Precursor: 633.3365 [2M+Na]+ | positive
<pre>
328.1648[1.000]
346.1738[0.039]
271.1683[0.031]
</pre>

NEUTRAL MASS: 305.1739
FORMULA: C16H23N3O3
PRECURSOR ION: C32H46N6NaO6+
INSTRUMENT: Bruker timsTOF Pro 2
COLLISION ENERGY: 20 eV
CCS: 263.9
